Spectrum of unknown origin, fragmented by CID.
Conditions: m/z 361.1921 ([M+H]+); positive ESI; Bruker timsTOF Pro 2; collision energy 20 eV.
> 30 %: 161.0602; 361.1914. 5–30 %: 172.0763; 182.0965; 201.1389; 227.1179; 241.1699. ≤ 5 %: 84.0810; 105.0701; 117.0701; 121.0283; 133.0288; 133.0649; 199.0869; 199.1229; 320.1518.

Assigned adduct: [M+H]+. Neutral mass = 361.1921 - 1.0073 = 360.1848 Da.
10 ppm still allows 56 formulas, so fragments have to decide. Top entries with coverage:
C20H25FN2O3 -0.3 ppm, 99%
C23H24N2O2 +2.9 ppm, 100%
C20H28N2O2S -6.5 ppm, 99%
Rather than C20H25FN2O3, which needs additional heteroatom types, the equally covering C23H24N2O2 is selected (+2.9 ppm, RDBE 13).
Proposed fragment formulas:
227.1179 C14H15N2O+, loss of C9H10O
201.1389 C13H17N2+, loss of C10H8O2
199.0869 C12H11N2O+, loss of C11H14O
182.0965 C13H12N+, loss of C10H13NO2
172.0763 C11H10NO+, loss of C12H15NO
161.0602 C10H9O2+, loss of C13H16N2
133.0649 C9H9O+, loss of C14H16N2O
133.0288 C8H5O2+, loss of C15H20N2
The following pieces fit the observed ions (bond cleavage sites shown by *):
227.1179 *C(=O)N1CCC(c2c[nH]c3ccccc23)CC1
201.1389 *N1CCC(c2c[nH]c3ccccc23)CC1
182.0965 *CCC(CC*)c1c[nH]c2ccccc12
161.0602 *C(=O)c1ccccc1OCC=C
Identity: 3-{1-[2-(prop-2-en-1-yloxy)benzoyl]piperidin-4-yl}-1H-indole, C23H24N2O2, structure C=CCOc1ccccc1C(=O)N1CCC(c2c[nH]c3ccccc23)CC1.
